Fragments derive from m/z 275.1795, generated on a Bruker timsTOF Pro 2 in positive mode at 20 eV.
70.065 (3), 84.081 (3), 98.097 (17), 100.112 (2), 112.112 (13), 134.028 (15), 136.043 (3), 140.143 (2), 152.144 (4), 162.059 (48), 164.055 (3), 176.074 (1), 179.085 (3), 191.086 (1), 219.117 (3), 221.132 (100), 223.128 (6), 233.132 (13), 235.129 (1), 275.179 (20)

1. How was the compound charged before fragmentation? [M+H]+
2. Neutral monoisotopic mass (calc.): 274.1715
3. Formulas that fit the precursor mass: C21H22 (+0.3 ppm), C13H23F5 (+0.8 ppm), C13H26N2O2S (+2.6 ppm), C15H24F2O2 (-8.1 ppm); 9 CHNOPSFCl formulas within 10 ppm
4. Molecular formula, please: C13H26N2O2S
5. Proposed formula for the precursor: C13H27N2O2S+
6. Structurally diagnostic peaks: 84.081 = tetrahydropyridinium (piperidine type)
7. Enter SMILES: CCCN(CC1CC1)S(=O)(=O)N1CCCC(C)C1
